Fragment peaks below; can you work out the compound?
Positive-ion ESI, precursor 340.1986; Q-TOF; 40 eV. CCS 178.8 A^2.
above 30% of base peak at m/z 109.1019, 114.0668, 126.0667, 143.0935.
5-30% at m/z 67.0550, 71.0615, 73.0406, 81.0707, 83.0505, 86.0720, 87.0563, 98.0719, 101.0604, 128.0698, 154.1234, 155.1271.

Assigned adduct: [M+H]+. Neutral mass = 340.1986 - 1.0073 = 339.1913 Da.
Taking C15H25N5O4 from the 26 candidates at 10 ppm (+2.0 ppm error, RDBE 6).
Identify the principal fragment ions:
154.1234 C9H16NO+, loss of C6H10N4O3
143.0935 C5H11N4O+, loss of C10H15NO3
126.0667 C5H8N3O+, loss of C10H18N2O3
114.0668 C4H8N3O+, loss of C11H18N2O3
109.1019 C8H13+, loss of C7H13N5O4
98.0719 C4H8N3+, loss of C11H18N2O4
87.0563 C3H7N2O+, loss of C12H19N3O3
86.0720 C3H8N3+, loss of C12H18N2O4
71.0615 C3H7N2+, loss of C12H19N3O4
Likely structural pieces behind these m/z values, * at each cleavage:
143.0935 *NCc1nc(N(C)C)no1
126.0667 *Cc1nc(N(C)C)no1
114.0668 *c1nc(N(C)C)no1
109.1019 *C(C)C1CC(*)C1(C)C
Output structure n1c(N(C)C)noc1CNC(=O)NC(C)C1CC(C(=O)O)C1(C)C, formula C15H25N5O4.
